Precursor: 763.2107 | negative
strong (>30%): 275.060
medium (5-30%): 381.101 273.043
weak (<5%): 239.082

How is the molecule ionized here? [2M-H]-
Molecular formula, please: C21H19ClN2O3
Annotated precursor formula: C42H37Cl2N4O6-
Assigned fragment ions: 381.101 C21H18ClN2O3-; 275.060 C14H12ClN2O2-; 273.043 C14H10ClN2O2-
Please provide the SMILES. CN(Cc1ccc(O)cc1)C(=O)c1ccc(=O)n(Cc2ccccc2Cl)c1
Instrument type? Bruker timsTOF Pro 2
Which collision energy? 20/40/60 eV combined
Collision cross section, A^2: 271.9
